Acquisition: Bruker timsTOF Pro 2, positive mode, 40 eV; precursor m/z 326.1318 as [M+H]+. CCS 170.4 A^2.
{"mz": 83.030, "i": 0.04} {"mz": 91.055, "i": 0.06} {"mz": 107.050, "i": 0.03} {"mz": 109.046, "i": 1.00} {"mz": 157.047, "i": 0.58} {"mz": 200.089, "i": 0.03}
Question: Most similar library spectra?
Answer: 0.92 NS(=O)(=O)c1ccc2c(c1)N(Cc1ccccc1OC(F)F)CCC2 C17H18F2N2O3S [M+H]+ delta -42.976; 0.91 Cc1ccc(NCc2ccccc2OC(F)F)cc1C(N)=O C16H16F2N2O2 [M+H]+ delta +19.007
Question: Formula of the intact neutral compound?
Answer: C15H17F2N3O3
Question: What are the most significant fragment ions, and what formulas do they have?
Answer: 157.047 C8H7F2O+
Question: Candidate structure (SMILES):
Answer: Cc1cc(NC(=O)CN(C)Cc2ccccc2OC(F)F)no1
